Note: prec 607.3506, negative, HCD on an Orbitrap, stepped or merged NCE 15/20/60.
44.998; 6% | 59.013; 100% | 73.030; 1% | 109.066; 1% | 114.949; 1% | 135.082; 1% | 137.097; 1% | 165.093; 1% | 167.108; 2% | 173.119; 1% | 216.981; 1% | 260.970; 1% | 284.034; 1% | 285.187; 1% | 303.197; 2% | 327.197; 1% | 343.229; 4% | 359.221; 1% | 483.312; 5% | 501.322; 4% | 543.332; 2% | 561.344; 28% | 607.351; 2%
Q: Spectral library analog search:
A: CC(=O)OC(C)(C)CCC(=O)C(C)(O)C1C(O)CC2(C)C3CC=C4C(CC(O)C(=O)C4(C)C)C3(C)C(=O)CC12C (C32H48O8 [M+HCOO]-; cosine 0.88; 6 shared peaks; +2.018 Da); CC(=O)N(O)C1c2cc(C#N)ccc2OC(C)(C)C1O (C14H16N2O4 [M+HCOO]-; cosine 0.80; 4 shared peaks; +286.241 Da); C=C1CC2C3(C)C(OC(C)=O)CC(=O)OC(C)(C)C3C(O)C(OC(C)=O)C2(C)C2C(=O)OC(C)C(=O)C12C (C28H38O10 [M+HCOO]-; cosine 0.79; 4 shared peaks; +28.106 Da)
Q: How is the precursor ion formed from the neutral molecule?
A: [M+HCOO]-
Q: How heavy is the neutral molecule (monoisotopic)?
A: 562.3506
Q: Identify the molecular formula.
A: C32H50O8
Q: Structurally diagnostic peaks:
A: 59.013 = acetate or sugar cross-ring ion
Q: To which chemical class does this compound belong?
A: Cucurbitacins
Q: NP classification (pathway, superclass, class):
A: Terpenoids > Triterpenoids
Q: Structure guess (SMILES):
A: C(C)(=O)OC(C)(C)CCC(=O)C(C)(O)C1C(O)CC2(C)C3CC=C4C(CC(O)C(O)C4(C)C)C3(C)C(=O)CC12C
Q: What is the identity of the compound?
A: Cucurbitacin IIa
Q: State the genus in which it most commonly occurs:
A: Hemsleya
